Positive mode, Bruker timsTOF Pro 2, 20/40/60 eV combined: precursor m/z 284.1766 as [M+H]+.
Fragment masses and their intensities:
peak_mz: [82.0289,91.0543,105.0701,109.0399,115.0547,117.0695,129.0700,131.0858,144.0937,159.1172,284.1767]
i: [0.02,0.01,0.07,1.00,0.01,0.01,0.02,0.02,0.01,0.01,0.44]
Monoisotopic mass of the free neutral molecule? 283.1685. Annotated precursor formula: C17H22N3O+. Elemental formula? C17H21N3O. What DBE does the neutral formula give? 9. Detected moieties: amide, benzene ring, piperidine, pyrazole. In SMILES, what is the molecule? Cc1ccc(C2CCN(C(=O)c3cnn(C)c3)CC2)cc1. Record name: 1-(1-methyl-1H-pyrazole-4-carbonyl)-4-(4-methylphenyl)piperidine.
